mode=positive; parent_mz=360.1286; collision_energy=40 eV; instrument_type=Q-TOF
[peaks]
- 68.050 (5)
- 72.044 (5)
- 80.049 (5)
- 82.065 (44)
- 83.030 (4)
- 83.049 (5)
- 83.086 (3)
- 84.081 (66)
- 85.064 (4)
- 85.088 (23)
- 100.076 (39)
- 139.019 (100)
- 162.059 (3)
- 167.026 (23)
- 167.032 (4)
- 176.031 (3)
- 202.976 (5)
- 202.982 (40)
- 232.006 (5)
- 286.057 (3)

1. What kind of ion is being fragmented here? [M+H]+
2. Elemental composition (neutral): C16H22FNO5S
3. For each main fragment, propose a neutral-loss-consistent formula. 100.076 C5H10NO+; 85.088 C5H11N+; 84.081 C5H10N+; 83.049 C5H7O+; 82.065 C5H8N+; 80.049 C5H6N+; 68.050 C4H6N+
4. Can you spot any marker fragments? 84.081 = tetrahydropyridinium (piperidine type)
5. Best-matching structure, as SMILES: C(=O)(O)c1ccc(S(=O)(=O)N2CCC(OCC(C)C)CC2)cc1F
